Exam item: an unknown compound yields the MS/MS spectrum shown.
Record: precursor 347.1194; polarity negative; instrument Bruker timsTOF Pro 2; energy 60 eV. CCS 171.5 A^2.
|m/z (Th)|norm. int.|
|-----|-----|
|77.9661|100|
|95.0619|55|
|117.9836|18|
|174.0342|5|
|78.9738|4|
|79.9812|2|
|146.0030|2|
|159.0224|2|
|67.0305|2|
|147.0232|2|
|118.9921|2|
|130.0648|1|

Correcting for [M-H]-, the parent compound comes out at 347.1194 + 1.0073 = 348.1267 Da.
Of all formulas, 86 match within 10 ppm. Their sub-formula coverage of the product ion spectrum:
C13H21FN4O4S -0.2 ppm, 100%
C12H19F2N6O2P -2.4 ppm, 100%
C16H20N4O3S +3.1 ppm, 100%
Candidate C16H20N4O3S preferred (+3.1 ppm, RDBE 9); candidates such as C13H21FN4O4S achieve the same coverage only with more heteroatom kinds.
Fragment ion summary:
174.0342 C5H8N3O2S-, loss of C11H11NO
95.0619 C5H7N2-, loss of C11H12N2O3S
78.9738 HNO2S-, loss of C16H18N3O
77.9661 NO2S-, loss of C16H19N3O
Substructures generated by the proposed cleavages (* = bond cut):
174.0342 *NS(=O)(=O)c1cnn(CC)c1
95.0619 *c1cnn(CC)c1
78.9738 *NS(*)(=O)=O
77.9661 *NS(*)(=O)=O
Taken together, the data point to 1-ethyl-N-[1-hydroxy-3-(1H-indol-3-yl)propan-2-yl]-1H-pyrazole-4-sulfonamide (C16H20N4O3S; CCn1cc(S(=O)(=O)NC(CO)Cc2c[nH]c3ccccc23)cn1).
